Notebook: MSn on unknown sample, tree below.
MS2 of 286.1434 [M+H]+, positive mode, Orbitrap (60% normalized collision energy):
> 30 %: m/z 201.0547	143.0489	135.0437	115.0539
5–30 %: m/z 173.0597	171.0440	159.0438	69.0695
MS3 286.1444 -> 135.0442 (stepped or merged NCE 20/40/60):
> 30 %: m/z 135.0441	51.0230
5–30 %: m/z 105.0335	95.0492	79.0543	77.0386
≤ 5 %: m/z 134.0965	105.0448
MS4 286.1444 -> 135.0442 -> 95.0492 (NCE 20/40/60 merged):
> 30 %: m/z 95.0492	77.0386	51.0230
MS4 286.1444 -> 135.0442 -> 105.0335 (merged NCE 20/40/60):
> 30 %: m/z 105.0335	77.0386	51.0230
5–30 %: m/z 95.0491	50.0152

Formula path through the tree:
C17H20NO3+ -(C9H13NO)-> C8H7O2+ -(C2O)-> C6H7O+
C17H20NO3+ -(C9H13NO)-> C8H7O2+ -(CH2O)-> C7H5O+
- Composition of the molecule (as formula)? C17H19NO3
- What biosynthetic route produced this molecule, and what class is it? Alkaloids / Lysine alkaloids
- Name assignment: piperine
- Give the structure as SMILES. O=C(C=CC=Cc1ccc2c(c1)OCO2)N1CCCCC1
